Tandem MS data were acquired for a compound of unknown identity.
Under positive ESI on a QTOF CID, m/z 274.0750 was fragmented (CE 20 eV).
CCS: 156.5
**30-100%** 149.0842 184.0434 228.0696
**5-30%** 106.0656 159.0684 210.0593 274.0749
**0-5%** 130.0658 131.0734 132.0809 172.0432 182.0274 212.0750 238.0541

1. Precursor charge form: [M+H]+
2. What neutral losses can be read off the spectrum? CH2O2 (formic acid (or H2O + CO)) to 228.0696
3. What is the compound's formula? C11H15NO5S
4. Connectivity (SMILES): CC(O)(CNc1ccccc1S(C)(=O)=O)C(=O)O
5. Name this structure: 2-hydroxy-3-[(2-methanesulfonylphenyl)amino]-2-methylpropanoic acid
